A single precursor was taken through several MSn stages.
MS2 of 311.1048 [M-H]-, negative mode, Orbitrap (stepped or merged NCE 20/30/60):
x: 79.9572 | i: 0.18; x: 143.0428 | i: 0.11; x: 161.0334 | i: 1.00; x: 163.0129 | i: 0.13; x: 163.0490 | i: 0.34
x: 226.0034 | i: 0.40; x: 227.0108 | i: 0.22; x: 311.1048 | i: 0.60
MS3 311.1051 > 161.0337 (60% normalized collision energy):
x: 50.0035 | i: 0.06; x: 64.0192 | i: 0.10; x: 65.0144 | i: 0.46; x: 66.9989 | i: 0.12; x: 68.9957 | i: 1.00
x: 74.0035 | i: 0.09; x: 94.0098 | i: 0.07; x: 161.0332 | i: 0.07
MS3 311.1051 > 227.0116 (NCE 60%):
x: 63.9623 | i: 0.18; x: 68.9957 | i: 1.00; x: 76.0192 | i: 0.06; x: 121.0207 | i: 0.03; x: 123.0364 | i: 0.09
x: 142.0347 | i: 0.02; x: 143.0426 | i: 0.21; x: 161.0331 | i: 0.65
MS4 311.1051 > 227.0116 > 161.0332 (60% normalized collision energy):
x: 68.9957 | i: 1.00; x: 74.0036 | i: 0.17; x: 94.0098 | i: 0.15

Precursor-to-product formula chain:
C12H18F3N2O2S- -(C6H14O2S)-> C6H4F3N2-
C12H18F3N2O2S- -(C6H12)-> C6H6F3N2O2S- -(H2O2S)-> C6H4F3N2-
FORMULA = C12H19F3N2O2S
SMILES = CC(C)C(C)(C)S(=O)(=O)Cc1cc(C(F)(F)F)nn1C
